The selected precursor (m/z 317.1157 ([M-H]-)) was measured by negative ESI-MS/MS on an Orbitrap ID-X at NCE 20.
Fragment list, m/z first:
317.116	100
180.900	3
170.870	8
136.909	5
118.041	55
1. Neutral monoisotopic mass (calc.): 318.1229
2. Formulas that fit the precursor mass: C12H25F2O3PS (-0.1 ppm), C17H14N6O (+0.2 ppm), C13H25ClF2O2S (-0.7 ppm), C22H16F2 (+3.0 ppm), C15H24FO2PS (+3.5 ppm); 31 CHNOPSFCl formulas within 5 ppm
3. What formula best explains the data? C17H14N6O
4. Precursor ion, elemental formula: C17H13N6O-
5. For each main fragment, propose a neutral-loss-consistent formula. 118.041 C6H4N3-
6. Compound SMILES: Cc1cc(NC(=O)c2ccc3nccn3n2)n(-c2ccccc2)n1
